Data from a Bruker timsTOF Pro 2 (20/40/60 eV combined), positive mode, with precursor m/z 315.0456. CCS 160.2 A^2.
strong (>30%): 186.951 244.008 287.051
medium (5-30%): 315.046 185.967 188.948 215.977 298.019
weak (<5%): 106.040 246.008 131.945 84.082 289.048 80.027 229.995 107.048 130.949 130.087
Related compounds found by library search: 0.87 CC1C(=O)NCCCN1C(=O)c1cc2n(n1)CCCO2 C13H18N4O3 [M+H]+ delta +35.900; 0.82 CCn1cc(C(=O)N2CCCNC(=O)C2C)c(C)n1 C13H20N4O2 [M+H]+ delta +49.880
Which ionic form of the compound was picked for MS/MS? [M+H]+
What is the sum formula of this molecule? C11H15BrN4O2
Assigned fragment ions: 287.051 C10H16BrN4O+, 244.008 C8H11BrN3O+, 186.951 C5H4BrN2O+
IHD? 6
Output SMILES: Cc1n[nH]c(C(=O)N2CCCNC(=O)C2C)c1Br
Compound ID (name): (3S)-4-(4-bromo-3-methyl-1H-pyrazole-5-carbonyl)-3-methyl-1,4-diazepan-2-one
